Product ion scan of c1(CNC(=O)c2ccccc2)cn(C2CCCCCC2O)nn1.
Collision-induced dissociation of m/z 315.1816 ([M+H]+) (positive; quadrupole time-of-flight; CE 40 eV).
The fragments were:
122.060 = 3 [C7H8NO+]
105.034 = 100 [C7H5O+]
104.050 = 2 [C7H6N+]
95.086 = 9 [C7H11+]
93.071 = 2 [C7H9+]
91.055 = 2
79.055 = 2 [C6H7+]
77.039 = 20 [C6H5+]
CCS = 180.9
